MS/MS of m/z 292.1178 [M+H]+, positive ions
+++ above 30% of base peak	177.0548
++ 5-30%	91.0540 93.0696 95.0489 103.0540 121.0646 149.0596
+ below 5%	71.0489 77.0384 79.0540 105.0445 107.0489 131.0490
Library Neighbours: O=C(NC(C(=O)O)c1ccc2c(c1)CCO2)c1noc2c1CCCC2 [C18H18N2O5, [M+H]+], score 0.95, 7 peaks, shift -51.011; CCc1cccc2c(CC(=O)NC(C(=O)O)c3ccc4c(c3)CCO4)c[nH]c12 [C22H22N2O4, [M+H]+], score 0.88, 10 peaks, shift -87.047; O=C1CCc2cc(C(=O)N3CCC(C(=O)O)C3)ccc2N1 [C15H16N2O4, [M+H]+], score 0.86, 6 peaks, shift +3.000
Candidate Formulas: C15H17NO5 (-0.5 ppm), C9H18N5O4P (+3.0 ppm), C8H20ClF2N5S (+3.2 ppm), C16H21NS2 (-3.5 ppm), C16H18FNOS (+4.2 ppm); 16 CHNOPSFCl formulas within 5 ppm
Formula: C15H17NO5
Groups: carboxylic acid; amide; benzene ring
Smiles: O=C(NC(C(=O)O)c1ccc2c(c1)CCO2)C1CCCO1
Instrument: Orbitrap ID-X
Collision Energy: stepped or merged NCE 15/20/60
